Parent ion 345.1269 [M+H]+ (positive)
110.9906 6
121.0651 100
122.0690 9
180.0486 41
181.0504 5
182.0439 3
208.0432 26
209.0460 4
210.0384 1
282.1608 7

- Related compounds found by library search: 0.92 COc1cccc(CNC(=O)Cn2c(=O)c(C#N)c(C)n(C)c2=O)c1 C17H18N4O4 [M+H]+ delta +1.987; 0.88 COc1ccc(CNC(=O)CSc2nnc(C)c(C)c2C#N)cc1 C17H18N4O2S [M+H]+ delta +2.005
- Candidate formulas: C18H20N2O3S (+0.5 ppm), C12H23Cl2FN4O2 (+4.1 ppm), C10H21FN4O6S (+8.8 ppm); 78 CHNOPSFCl formulas within 10 ppm
- Which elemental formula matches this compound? C18H20N2O3S
- Product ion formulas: 208.0432 C10H10NO2S+; 180.0486 C9H10NOS+; 121.0651 C8H9O+; 110.9906 C5H3OS+
- Any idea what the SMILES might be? COc1ccc(CNC(=O)C2CCCN2C(=O)c2cccs2)cc1
- Instrument: Bruker timsTOF Pro 2
- Collision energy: 20 eV
- Collision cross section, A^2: 184.4
